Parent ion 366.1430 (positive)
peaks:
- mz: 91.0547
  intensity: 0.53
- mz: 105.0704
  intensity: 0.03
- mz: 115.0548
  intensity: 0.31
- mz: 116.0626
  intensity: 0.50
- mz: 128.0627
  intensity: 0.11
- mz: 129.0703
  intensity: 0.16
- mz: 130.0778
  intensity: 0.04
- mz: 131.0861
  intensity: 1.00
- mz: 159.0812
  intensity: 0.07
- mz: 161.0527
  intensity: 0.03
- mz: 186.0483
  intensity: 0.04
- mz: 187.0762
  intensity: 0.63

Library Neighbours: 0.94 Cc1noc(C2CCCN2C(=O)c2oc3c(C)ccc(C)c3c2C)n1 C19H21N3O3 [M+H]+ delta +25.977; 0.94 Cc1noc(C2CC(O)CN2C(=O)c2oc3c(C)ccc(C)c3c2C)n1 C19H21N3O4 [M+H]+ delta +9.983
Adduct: [M+H]+
Candidate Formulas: C14H24ClN3O6 (+1.0 ppm), C18H18F3N3O2 (+1.7 ppm), C20H19N3O4 (-5.0 ppm), C12H21ClFN7O3 (-5.8 ppm), C13H21F2N5O3S (+6.6 ppm); 88 CHNOPSFCl formulas within 10 ppm
Formula: C18H18F3N3O2
Precursor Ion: C18H19F3N3O2+
Fragments: 187.0762 C12H11O2+, 129.0703 C10H9+
Smiles: Cc1ccc(C)c2c(C)c(C(=O)Nc3c(C)c(C(F)(F)F)nn3C)oc12
Instrument: Bruker timsTOF Pro 2
Collision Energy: 60 eV
Ccs: 186.8
